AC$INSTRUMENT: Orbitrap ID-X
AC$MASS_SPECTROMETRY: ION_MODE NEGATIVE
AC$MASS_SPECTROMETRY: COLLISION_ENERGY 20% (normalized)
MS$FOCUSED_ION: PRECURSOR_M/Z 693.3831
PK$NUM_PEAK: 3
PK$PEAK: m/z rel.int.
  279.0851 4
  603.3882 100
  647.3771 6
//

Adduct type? [M+HCOO]-. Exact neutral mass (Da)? 648.3873. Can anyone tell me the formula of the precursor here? C37H57O12-. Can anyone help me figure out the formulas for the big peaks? 647.3771 C36H55O10-, 603.3882 C35H55O8-. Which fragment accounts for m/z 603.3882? C35H55O8-. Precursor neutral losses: CH2O2 (formic acid from the adduct) to 647.3771. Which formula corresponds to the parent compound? C36H56O10. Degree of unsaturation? 9. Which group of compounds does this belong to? Terpene glycosides. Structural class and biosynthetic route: Terpenoids; Triterpenoids. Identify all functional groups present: carboxylic acid; alcohol; glycoside. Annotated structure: CC1CCC2(C(=O)O)CCC3(C(=O)O)C(=CCC4C5(C)CCC(OC6OC(CO)C(O)C(O)C6O)C(C)(C)C5CCC43C)C2C1C. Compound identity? Quinovic acid 3-O-beta-D-glucoside. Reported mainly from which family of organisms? Rubiaceae.
